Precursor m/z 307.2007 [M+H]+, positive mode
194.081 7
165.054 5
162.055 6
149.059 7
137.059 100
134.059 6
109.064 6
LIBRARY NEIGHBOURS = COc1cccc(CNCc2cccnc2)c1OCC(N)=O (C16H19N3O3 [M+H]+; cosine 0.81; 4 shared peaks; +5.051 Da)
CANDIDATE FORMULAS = C12H27ClN6O (-0.2 ppm), C11H27N6O2P (+0.4 ppm), C10H23FN8O2 (+2.0 ppm), C17H29ClF2 (+2.7 ppm), C17H26N2O3 (-3.0 ppm); 7 CHNOPSFCl formulas within 5 ppm
FORMULA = C17H26N2O3
FRAGMENTS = 194.081 C10H12NO3+, 149.059 C9H9O2+, 137.059 C8H9O2+
SMILES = COc1cccc(CNC2CC2)c1OCC(=O)NC(C)(C)C
INSTRUMENT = Orbitrap ID-X
COLLISION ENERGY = NCE 60%
